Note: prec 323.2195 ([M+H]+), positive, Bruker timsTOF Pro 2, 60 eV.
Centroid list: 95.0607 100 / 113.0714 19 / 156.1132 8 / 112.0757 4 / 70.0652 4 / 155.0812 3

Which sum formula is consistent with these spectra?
C15H26N6O2
Moieties:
amide, tertiary amine, urea, piperazine, pyrazole
Elucidated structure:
CC(=O)N1CCN(CCNC(=O)N(C)Cc2cnn(C)c2)CC1
